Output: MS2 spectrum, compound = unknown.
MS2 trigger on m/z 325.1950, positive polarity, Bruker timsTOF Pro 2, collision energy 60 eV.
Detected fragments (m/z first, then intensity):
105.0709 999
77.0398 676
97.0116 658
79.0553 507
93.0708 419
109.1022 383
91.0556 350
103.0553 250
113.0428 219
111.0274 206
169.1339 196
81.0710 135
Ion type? [M+H]+. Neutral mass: 324.1871. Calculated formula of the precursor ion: C17H29N2O2S+. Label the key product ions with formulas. 113.0428 C6H9S+; 109.1022 C8H13+; 105.0709 C8H9+; 97.0116 C5H5S+; 93.0708 C7H9+; 91.0556 C7H7+; 79.0553 C6H7+; 77.0398 C6H5+. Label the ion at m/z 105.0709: C8H9+. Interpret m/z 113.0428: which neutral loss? C11H20N2O2. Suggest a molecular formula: C17H28N2O2S. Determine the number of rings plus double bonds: 5. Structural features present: urea; thioether. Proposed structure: O=C(NCC1CC2CCC1C2)NC1CCOC2(CCSC2)C1. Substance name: 3-({bicyclo[2.2.1]heptan-2-yl}methyl)-1-{6-oxa-2-thiaspiro[4.5]decan-9-yl}urea.
